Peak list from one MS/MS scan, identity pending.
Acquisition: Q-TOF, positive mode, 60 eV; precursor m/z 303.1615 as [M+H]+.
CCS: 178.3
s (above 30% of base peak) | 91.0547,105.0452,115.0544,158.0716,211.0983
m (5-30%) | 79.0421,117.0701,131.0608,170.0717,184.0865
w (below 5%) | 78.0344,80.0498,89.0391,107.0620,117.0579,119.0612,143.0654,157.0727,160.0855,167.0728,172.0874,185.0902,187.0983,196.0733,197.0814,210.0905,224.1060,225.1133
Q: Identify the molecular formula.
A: C19H18N4
Q: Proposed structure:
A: n1ccc(-c2nc(C)cc(NC3CC3c3ccccc3)n2)cc1
Q: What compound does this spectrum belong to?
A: 6-methyl-N-(2-phenylcyclopropyl)-2-(pyridin-4-yl)pyrimidin-4-amine
